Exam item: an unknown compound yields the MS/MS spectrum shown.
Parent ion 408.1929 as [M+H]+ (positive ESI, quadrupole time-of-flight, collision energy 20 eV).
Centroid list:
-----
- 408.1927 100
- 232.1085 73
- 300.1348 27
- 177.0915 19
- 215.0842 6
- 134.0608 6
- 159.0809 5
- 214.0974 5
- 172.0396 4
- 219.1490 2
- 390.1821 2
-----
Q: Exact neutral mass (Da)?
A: 407.1845
Q: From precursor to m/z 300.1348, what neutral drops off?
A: C7H8O
Q: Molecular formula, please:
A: C23H25N3O4
Q: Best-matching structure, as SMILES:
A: Cc1ccccc1OCCCC(=O)N1CCNC(=O)C1Cc1nc2ccccc2o1
